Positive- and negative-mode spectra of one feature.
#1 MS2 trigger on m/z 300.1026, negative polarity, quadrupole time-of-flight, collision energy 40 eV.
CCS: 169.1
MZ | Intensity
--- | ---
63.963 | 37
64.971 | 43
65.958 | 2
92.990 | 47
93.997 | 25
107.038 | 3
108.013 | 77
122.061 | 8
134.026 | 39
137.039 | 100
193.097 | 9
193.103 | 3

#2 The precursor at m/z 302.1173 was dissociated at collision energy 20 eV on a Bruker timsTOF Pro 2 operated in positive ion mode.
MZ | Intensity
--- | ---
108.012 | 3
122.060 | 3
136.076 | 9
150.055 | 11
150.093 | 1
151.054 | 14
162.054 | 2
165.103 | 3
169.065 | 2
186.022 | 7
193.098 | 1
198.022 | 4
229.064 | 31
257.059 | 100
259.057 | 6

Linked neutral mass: 301.1099 from 300.1026 as [M-H]-; 301.1100 from 302.1173 as [M+H]+
Formula: C12H19N3O4S
Fragments: from the [M+H]+ precursor, 257.059 C10H13N2O4S+, 229.064 C9H13N2O3S+, 150.055 C8H8NO2+, 136.076 C8H10NO+, 108.012 C2H6NO2S+
Smiles: COc1cccc(NC(=O)CN(C)S(=O)(=O)N(C)C)c1
Name: 2-[(dimethylsulfamoyl)(methyl)amino]-N-(3-methoxyphenyl)acetamide
